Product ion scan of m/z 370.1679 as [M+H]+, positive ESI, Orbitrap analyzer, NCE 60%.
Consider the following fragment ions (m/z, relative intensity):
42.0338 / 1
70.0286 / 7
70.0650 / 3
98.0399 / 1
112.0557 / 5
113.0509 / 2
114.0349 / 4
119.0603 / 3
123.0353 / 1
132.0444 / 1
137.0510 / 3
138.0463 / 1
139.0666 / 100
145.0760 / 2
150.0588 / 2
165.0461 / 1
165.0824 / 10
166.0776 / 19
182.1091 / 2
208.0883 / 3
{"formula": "C19H20FN5O2", "smiles": "O=C1NCCc2ccc(NC(=O)N3CCN(c4ncccc4F)CC3)cc21"}
